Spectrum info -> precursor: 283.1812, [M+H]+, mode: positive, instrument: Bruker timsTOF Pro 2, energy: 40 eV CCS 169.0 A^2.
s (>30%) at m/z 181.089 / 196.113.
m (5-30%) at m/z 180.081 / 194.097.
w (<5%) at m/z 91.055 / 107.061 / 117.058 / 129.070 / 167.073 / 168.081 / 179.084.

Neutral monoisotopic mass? 282.1732
Determine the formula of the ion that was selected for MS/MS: C18H23N2O+
Which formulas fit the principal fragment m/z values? 196.113 C14H14N+, 194.097 C14H12N+, 181.089 C13H11N+, 180.081 C13H10N+
Which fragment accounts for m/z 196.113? C14H14N+
Which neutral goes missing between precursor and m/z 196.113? C4H9NO
What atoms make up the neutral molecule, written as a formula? C18H22N2O
From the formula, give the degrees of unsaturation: 9
Which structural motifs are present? amide, benzene ring, pyridine
Give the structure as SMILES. C(c1ccc(C)cc1)C(NC(=O)CCC)c1ccccn1
